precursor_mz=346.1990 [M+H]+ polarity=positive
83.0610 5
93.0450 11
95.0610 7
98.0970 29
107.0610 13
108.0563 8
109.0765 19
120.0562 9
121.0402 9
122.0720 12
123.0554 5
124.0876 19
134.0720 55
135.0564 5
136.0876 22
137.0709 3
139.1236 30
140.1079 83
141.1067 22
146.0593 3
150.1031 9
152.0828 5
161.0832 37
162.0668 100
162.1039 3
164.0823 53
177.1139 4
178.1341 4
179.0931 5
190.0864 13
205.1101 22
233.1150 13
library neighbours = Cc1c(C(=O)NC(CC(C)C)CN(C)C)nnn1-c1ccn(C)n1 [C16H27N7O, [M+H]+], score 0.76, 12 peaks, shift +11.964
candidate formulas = C16H23N7O2 (+1.2 ppm), C21H25F2NO (+3.8 ppm), C10H25F2N7O4 (-5.5 ppm), C20H27NO4 (-6.6 ppm), C18H32ClNOS (+7.0 ppm); 32 CHNOPSFCl formulas within 10 ppm
formula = C16H23N7O2
fragments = 164.0823 C8H10N3O+; 162.0668 C8H8N3O+; 161.0832 C8H9N4+; 140.1079 C8H14NO+; 139.1236 C8H15N2+
rdbe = 9
smiles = CC(=O)N1CCN(C(=O)c2nnn(-c3ccn(C)n3)c2C)C(C)(C)C1
instrument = Bruker timsTOF Pro 2
collision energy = 40 eV
ccs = 181.1
